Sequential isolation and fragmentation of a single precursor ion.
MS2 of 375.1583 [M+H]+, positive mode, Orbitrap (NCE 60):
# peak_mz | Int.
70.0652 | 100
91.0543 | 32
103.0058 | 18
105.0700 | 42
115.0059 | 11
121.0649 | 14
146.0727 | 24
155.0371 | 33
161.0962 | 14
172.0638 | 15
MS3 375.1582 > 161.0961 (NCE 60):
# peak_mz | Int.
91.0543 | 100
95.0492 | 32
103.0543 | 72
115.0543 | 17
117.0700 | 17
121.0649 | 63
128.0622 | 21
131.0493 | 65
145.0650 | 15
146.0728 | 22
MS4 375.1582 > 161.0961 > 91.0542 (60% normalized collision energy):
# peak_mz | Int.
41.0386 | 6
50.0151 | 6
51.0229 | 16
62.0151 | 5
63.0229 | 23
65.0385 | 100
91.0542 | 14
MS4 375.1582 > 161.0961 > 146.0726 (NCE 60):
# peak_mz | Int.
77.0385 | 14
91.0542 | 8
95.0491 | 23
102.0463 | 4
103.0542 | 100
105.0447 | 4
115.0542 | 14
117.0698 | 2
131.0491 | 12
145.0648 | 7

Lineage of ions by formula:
C19H24ClN4O2+ -(C8H11ClN4O)-> C11H13O+ -(C4H6O)-> C7H7+
C19H24ClN4O2+ -(C8H11ClN4O)-> C11H13O+ -(CH3)-> C10H10O+
What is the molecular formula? C19H23ClN4O2. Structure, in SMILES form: C1(n2cc(Cl)cn2)CCN(C(=O)NCC2(c3ccccc3OC)CC2)C1.
